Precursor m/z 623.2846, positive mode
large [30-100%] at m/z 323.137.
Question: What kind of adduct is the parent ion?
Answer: [2M+Na]+
Question: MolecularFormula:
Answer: C17H20N2O3
Question: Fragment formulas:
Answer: 323.137 C17H20N2NaO3+
Question: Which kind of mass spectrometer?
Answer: Bruker timsTOF Pro 2
Question: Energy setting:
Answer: 20 eV
Question: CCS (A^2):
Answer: 249.6
